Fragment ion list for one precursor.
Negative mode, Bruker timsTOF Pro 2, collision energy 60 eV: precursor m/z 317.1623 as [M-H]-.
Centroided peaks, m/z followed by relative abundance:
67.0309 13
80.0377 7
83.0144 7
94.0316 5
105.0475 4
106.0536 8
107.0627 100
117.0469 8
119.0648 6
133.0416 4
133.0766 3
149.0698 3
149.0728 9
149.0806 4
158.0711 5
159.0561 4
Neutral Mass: 318.1692
Formula: C16H22N4O3
Smiles: Cc1cc(CNC(=O)C2CCOC2c2ccnn2C(C)C)on1
